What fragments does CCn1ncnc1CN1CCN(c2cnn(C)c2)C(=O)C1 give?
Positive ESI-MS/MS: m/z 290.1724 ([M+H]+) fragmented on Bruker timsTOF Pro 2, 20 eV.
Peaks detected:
strong (>30%): 165.114 [C8H13N4+] 193.109 [C9H13N4O+]
medium (5-30%): 262.178 [C12H20N7+] 290.173 [C13H20N7O+]
weak (<5%): 136.088 [C7H10N3+] 139.099 [C6H11N4+] 153.114 [C7H13N4+]
CCS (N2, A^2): 167.1
